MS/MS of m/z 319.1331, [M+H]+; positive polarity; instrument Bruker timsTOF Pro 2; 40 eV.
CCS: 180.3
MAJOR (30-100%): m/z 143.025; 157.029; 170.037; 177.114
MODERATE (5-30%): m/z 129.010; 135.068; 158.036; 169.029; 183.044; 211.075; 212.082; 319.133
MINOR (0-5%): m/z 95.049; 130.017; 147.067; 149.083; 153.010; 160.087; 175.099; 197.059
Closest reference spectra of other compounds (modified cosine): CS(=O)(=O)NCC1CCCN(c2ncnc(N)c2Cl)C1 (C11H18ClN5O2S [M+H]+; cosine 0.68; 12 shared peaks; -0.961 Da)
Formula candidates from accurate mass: C15H24Cl2N2O (-2.3 ppm), C9H21F2N4O4P (-3.2 ppm), C16H19ClN4O (+3.4 ppm), C12H25Cl2FN2O2 (-5.9 ppm), C9H16ClFN10 (+8.3 ppm); 54 CHNOPSFCl formulas within 10 ppm
From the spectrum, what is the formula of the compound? C16H19ClN4O
Propose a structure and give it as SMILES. Cc1ccc(OC2CCN(c3ncnc(N)c3Cl)CC2)cc1
